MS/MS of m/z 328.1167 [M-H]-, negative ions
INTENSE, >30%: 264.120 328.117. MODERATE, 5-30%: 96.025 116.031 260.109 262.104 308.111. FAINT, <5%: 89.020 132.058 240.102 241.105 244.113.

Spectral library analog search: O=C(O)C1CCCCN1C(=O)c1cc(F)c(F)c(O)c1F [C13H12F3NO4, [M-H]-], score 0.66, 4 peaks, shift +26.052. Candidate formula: C16H18F3NO3. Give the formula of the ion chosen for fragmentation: C16H17F3NO3-. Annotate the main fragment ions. 308.111 C16H16F2NO3-, 264.120 C15H16F2NO-, 262.104 C15H14F2NO-, 260.109 C15H15FNO2-, 116.031 C5H4F2N-. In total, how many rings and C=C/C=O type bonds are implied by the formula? 7. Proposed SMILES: O=C(O)C1CN(CCc2ccc3c(c2)CCO3)CC1C(F)(F)F. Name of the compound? (3S,4S)-1-[2-(2,3-dihydro-1-benzofuran-5-yl)ethyl]-4-(trifluoromethyl)pyrrolidine-3-carboxylic acid. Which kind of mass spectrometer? Bruker timsTOF Pro 2. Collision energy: stepped 20/40/60 eV. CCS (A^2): 192.5.
